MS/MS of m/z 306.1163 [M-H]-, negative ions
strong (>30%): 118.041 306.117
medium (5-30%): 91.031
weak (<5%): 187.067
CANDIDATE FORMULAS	C17H14FN5 (+0.8 ppm), C10H22N5O2PS (+1.3 ppm), C6H17ClF3N9 (-3.8 ppm), C8H20ClF2N5O3 (+4.2 ppm), C9H21N7OS2 (-4.3 ppm); 30 CHNOPSFCl formulas within 10 ppm
FORMULA	C17H14FN5
FRAGMENTS	118.041 C6H4N3-
SMILES	CC(Nc1ccc2ccc(F)cc2n1)c1nnc2ccccn12
NAME	7-fluoro-N-(1-{[1,2,4]triazolo[4,3-a]pyridin-3-yl}ethyl)quinolin-2-amine
INSTRUMENT	Bruker timsTOF Pro 2
COLLISION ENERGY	stepped 20/40/60 eV
CCS	172.2
